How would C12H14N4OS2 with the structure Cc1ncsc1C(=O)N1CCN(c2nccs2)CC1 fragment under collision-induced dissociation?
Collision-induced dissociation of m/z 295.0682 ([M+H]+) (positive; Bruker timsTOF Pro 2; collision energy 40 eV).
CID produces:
[70.9955,6]
[98.0069,17] "C4H4NS+"
[126.0017,100] "C5H4NOS+"
